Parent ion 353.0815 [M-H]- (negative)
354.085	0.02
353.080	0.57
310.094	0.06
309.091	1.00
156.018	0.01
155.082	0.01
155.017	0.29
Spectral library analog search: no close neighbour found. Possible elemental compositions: C15H18N2O6S (+0.6 ppm), C8H21ClFN4O6P (+4.7 ppm), C12H17ClF2N4O4 (-5.3 ppm), C9H20F2N2O8S (-5.8 ppm), C9H18ClF3N4O5 (-8.5 ppm); 124 CHNOPSFCl formulas within 10 ppm. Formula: C15H18N2O6S. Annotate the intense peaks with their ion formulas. 309.091 C14H17N2O4S-; 155.017 C7H7O2S-. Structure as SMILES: Cc1cc(S(=O)(=O)N2CCC3OCC(=O)NC3C2)ccc1C(=O)O. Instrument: Bruker timsTOF Pro 2. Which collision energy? 20 eV. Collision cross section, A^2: 182.8.
